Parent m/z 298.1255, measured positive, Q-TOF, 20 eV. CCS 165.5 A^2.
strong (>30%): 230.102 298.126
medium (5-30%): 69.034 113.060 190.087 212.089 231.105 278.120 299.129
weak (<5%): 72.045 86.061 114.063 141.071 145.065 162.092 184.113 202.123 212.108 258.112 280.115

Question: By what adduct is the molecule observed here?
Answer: [M+H]+
Question: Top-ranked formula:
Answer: C15H17F2NO3
Question: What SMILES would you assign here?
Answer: O=C(C1CC1)N1CCOC(c2cccc(OC(F)F)c2)C1
Question: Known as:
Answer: 4-cyclopropanecarbonyl-2-[3-(difluoromethoxy)phenyl]morpholine
